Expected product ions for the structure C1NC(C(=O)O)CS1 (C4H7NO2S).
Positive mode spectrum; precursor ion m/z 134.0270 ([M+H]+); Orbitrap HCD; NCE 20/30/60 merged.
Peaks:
88.021:100[C3H6NS+] 58.995:47[C2H3S+] 134.027:17[C4H8NO2S+] 44.049:9[C2H6N+] 86.990:7[C3H3OS+] 61.010:6[C2H5S+] 105.000:3[C3H5O2S+] 42.034:3[C2H4N+]
